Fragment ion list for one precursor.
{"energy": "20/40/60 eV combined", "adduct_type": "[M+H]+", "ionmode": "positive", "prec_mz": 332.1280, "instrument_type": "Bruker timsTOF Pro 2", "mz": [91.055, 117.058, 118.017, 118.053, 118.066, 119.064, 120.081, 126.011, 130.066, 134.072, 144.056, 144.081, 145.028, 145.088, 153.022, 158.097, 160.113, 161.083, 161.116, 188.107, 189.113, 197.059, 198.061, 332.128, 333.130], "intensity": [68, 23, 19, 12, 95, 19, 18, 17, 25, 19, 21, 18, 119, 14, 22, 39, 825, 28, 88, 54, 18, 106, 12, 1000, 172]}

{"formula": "C16H18ClN5O", "groups": "lactam; aniline nitrogen; benzene ring; pyrimidine; aryl chloride", "name": "3-[(6-amino-5-chloropyrimidin-4-yl)amino]-1-(2-methylphenyl)piperidin-2-one", "smiles": "Cc1ccccc1N1CCCC(Nc2ncnc(N)c2Cl)C1=O"}
